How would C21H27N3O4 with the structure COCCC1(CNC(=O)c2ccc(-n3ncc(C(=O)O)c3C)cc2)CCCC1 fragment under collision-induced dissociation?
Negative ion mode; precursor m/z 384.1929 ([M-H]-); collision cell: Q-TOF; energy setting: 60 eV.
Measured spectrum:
92.051 100
156.069 32
275.178 14
212.083 10
130.067 5
116.051 3
147.055 3
81.049 3
